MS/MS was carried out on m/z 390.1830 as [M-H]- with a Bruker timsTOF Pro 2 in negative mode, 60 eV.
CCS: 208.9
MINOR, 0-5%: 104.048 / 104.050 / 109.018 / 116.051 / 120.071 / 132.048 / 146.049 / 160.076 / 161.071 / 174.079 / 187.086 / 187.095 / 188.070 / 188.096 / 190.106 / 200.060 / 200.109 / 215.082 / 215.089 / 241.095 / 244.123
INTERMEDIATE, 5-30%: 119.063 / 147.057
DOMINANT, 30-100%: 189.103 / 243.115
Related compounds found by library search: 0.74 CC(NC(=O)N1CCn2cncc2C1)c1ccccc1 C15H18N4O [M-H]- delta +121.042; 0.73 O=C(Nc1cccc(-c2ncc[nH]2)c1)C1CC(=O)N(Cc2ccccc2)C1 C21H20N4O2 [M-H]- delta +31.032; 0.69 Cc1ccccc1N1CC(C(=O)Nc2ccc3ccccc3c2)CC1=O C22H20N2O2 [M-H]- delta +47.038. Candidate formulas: C23H25N3O3 (+1.8 ppm), C22H30ClNO3 (-2.9 ppm), C17H26N7O2P (+4.4 ppm), C16H30N3O6P (+7.8 ppm), C14H32F2N3O3PS (+8.4 ppm); 81 CHNOPSFCl formulas within 10 ppm. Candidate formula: C23H25N3O3. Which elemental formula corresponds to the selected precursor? C23H24N3O3-. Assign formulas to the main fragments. 243.115 C14H15N2O2-; 215.082 C12H11N2O2-; 189.103 C11H13N2O-; 147.057 C8H7N2O-; 119.063 C7H7N2-. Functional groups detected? amide; lactam; benzene ring. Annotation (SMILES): C1CCC(=O)N1c1ccc(NC(=O)C2CC(=O)N(Cc3ccccc3)C2)cc1C.
